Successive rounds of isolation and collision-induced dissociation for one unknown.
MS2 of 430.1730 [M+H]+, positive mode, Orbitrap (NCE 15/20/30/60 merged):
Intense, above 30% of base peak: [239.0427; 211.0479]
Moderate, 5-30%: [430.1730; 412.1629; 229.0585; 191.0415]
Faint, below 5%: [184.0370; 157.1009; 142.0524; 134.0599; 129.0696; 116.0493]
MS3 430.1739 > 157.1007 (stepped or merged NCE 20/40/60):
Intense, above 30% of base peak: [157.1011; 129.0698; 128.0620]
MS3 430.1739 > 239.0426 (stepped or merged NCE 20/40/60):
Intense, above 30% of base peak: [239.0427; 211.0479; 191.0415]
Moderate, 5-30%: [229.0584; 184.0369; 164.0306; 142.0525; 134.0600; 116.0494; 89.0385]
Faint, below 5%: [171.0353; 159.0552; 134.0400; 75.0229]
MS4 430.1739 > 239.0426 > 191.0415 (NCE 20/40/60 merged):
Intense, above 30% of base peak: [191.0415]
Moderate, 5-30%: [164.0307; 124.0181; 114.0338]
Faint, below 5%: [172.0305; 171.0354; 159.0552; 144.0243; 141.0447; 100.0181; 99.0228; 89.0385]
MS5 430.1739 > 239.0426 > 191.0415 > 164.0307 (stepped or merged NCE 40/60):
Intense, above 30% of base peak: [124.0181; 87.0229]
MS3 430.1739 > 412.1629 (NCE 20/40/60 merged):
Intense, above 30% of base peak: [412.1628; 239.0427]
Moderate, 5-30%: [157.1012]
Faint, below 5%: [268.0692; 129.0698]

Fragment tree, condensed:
C23H23F3N3O2+ -(C11H10F3N3O2)-> C12H13+
C23H23F3N3O2+ -(C12H17NO)-> C11H6F3N2O+ -(CHFO)-> C10H5F2N2+ -(CHN)-> C9H4F2N+
C23H23F3N3O2+ -(H2O)-> C23H21F3N3O+
Question: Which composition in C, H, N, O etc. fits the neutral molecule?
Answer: C23H22F3N3O2
Question: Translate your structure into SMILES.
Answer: O=C(c1ccc(-n2ccc(C(F)(F)F)n2)cc1)N1CCC(C(O)c2ccccc2)CC1
